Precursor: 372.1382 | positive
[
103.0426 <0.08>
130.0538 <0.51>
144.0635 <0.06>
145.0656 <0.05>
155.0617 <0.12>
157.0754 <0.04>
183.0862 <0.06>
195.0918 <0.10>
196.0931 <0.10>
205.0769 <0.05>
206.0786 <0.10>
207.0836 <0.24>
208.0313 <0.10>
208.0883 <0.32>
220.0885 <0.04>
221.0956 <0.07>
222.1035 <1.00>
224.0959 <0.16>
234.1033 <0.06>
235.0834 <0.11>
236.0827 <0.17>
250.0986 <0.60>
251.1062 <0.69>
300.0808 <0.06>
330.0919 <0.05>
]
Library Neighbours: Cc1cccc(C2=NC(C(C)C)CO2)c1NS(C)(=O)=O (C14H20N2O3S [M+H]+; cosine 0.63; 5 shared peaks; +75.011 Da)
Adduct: [M+H]+
Formula: C19H21N3O3S
Fragments: 250.0986 C15H12N3O+; 234.1033 C15H12N3+; 222.1035 C14H12N3+; 130.0538 C8H6N2+; 103.0426 C7H5N+
Smiles: Cc1cc(Nc2ncnc3ccc(S(C)(=O)=O)cc23)ccc1OC(C)C
Instrument: Bruker timsTOF Pro 2
Collision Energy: 60 eV
Ccs: 201.6
